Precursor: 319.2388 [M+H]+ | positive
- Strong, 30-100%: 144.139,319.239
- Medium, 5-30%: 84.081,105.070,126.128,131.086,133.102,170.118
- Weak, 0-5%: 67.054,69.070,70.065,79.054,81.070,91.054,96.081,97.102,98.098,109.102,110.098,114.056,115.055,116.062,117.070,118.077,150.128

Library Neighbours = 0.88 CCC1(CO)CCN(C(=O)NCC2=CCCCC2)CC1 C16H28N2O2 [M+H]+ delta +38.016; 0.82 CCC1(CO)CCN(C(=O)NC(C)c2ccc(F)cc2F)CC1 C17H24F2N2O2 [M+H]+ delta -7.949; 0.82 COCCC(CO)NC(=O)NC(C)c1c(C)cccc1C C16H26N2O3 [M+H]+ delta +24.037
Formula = C19H30N2O2
Fragments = 170.118 C9H16NO2+; 144.139 C8H18NO+; 126.128 C8H16N+
Smiles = CCC1(CO)CCN(C(=O)NCCc2c(C)cccc2C)CC1
Instrument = Bruker timsTOF Pro 2
Collision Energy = stepped 20/40/60 eV
Ccs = 176.9
